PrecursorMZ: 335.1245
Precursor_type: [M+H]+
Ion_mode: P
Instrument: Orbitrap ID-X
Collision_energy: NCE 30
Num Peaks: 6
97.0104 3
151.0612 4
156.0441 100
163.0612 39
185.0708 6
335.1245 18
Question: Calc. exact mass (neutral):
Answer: 334.1178
Question: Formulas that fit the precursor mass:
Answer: C12H15ClN10 (+0.8 ppm), C9H15F5N6O2 (-1.3 ppm), C17H14N6O2 (-1.8 ppm); 39 CHNOPSFCl formulas within 5 ppm
Question: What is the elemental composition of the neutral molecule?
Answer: C17H14N6O2
Question: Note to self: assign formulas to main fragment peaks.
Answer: 185.0708 C11H9N2O+; 163.0612 C7H7N4O+; 156.0441 C10H6NO+; 151.0612 C6H7N4O+
Question: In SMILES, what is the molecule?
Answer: COc1ccc2nnc(CNC(=O)c3ccc4ncccc4c3)n2n1
